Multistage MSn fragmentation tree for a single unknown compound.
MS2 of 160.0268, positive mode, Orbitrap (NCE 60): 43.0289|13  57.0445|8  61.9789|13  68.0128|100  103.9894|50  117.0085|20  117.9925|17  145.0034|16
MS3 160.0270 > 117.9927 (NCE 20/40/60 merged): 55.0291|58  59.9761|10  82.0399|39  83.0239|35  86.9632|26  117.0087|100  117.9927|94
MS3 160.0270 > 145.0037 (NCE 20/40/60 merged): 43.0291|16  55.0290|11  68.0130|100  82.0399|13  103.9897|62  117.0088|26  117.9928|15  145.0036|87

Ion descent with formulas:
C5H7ClN3O+ -(C2H4N)-> C3H3ClN2O+
C5H7ClN3O+ -(CH3)-> C4H4ClN3O+
Identify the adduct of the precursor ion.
[M+H]+
What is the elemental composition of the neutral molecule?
C5H6ClN3O
What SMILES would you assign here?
c1c(Cl)nnc(N)c1OC
